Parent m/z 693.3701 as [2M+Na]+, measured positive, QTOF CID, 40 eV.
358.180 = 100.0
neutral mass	335.1897
formula	C19H26FNO3
